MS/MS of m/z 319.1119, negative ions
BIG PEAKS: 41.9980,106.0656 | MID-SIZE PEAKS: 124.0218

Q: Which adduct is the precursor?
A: [M-H]-
Q: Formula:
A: C16H20N2O3S
Q: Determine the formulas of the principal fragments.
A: 106.0656 C7H8N-; 41.9980 CNO-
Q: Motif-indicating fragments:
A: 41.9980 = cyanate
Q: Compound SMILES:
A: Cc1ccccc1NC(=O)NCC(OCCO)c1cccs1
Q: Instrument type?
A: Orbitrap ID-X
Q: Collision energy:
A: 60% (normalized)
